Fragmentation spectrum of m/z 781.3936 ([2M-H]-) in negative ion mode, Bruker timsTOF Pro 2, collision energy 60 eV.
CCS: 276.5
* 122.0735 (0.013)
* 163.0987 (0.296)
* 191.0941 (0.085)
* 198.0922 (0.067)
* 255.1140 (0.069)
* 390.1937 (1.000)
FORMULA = C22H25N5O2
FRAGMENTS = 390.1937 C22H24N5O2-, 191.0941 C9H11N4O-, 163.0987 C8H11N4-
RDBE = 13
SMILES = c1cc(Oc2cccc(C)c2)ccc1NC(=O)CN1CCCC(c2nnc[nH]2)C1
